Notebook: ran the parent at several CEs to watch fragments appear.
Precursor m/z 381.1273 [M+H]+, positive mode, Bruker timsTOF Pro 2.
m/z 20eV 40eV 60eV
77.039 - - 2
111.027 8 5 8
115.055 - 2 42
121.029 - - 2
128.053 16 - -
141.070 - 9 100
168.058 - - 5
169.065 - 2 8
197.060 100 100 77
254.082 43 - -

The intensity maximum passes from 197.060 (C13H9O2+) at low energy to 141.070 (C11H9+) at high energy.
fragments	254.082 C15H12NO3+, 197.060 C13H9O2+, 141.070 C11H9+, 128.053 C6H10NS+
formula	C21H20N2O3S
smiles	O=C(CNC(=O)c1ccc(Oc2ccccc2)cc1)NCCc1cccs1
